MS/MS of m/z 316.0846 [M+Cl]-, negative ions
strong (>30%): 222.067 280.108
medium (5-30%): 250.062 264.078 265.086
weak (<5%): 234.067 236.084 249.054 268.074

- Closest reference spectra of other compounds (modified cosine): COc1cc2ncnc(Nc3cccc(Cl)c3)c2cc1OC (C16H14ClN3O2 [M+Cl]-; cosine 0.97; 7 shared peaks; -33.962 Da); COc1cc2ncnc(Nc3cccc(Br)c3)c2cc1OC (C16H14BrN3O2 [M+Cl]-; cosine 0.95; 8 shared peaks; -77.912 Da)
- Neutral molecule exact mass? 281.1164
- Molecular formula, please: C16H15N3O2
- Neutral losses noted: ClH (hydrogen chloride) to 280.108
- Top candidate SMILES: COc1cc2ncnc(Nc3ccccc3)c2cc1OC
- Name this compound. 6,7-dimethoxy-N-phenylquinazolin-4-amine
- MS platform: Orbitrap ID-X
- Energy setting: NCE 15/20/60 merged
